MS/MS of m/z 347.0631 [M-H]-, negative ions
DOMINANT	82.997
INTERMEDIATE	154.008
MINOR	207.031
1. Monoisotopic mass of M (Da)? 348.0699
2. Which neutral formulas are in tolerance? C17H17ClN2O2S (+1.3 ppm), C14H15ClF6O (-3.4 ppm), C9H13ClF4N6O2 (-6.0 ppm); 116 CHNOPSFCl formulas within 10 ppm
3. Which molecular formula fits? C17H17ClN2O2S
4. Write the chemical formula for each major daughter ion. 207.031 C10H8ClN2O-, 154.008 C7H5ClNO-, 82.997 C4H3S-
5. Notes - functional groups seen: amide, benzene ring, piperidine, thiophene, aryl chloride
6. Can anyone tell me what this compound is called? N-[1-(3-chlorobenzoyl)piperidin-4-yl]thiophene-3-carboxamide
7. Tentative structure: O=C(NC1CCN(C(=O)c2cccc(Cl)c2)CC1)c1ccsc1
8. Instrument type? Bruker timsTOF Pro 2
9. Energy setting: 40 eV
10. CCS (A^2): 188.5
